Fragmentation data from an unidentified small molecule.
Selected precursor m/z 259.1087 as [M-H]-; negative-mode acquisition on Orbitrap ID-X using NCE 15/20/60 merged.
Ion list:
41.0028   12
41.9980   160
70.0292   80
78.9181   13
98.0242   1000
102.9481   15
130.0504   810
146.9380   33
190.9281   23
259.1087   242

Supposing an [M-H]- ion, M works out to 259.1087 + 1.0073 = 260.1160 Da.
With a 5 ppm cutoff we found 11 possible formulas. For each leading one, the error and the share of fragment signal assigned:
C12H18F2N2S +0.4 ppm, 38%
C14H16N2O3 -0.4 ppm, 96%
C8H17N6O2P +3.5 ppm, 58%
C9H19F3N2OS -4.0 ppm, 50%
C11H17FN2O4 -4.8 ppm, 96%
Parsimony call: C14H16N2O3 (-0.4 ppm, RDBE 8) beats C11H17FN2O4, which covers the fragments equally but needs more heteroatom kinds.
Can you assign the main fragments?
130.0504 C5H8NO3-, loss of C9H7N
98.0242 C4H4NO2-, loss of C10H11NO
70.0292 C3H4NO-, loss of C11H11NO2
41.9980 CNO-, loss of C13H15NO2; cyanate
Structural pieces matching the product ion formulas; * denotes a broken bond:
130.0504 *C(NC(C)=O)C(=O)OC
98.0242 *C(=O)C(*)NC(C)=O
70.0292 *C(*)NC(C)=O
Compound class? Organic acids and derivatives > Carboxylic acids and derivatives
Structure: COC(=O)C(Cc1c[nH]c2ccccc12)NC(C)=O (C14H16N2O3).
